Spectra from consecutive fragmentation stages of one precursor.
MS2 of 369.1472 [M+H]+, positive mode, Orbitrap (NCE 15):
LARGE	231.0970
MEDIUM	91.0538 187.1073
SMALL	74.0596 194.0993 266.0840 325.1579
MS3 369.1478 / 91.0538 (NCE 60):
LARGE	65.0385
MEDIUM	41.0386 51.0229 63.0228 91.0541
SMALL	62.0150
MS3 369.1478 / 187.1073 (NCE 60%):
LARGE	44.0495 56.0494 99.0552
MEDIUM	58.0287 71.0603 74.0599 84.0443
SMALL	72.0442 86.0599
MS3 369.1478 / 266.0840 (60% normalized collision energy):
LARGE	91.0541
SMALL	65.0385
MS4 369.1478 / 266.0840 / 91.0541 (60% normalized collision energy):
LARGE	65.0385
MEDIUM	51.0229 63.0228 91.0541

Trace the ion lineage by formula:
C17H25N2O5S+, minus C10H18N2O5S gives C7H7+
C17H25N2O5S+, minus C9H10O2S gives C8H15N2O3+
C17H25N2O5S+, minus C4H9NO2 gives C13H16NO3S+, minus C6H9NO3S gives C7H7+
- Deduce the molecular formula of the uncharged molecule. C17H24N2O5S
- Proposed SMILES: O=C(NC(CCSC)C(=O)NC(C)C(=O)OC)OCc1ccccc1
